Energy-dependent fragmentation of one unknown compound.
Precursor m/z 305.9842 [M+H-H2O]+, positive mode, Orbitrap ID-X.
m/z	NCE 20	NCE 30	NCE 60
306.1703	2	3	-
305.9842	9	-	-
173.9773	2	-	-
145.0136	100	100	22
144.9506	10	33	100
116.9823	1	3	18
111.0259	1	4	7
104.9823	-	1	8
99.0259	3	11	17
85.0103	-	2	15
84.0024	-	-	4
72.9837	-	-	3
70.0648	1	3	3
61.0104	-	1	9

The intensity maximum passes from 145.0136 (C6H9S2+) at low energy to 144.9506 (C5H2ClOS+) at high energy.
What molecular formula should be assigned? C11H14ClNO2S3. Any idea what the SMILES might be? S1CCSCC(O)(CNC(=O)c2ccc(Cl)s2)C1. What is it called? 5-Chloro-N-[(6-hydroxy-1,4-dithiepan-6-yl)methyl]thiophene-2-carboxamide.
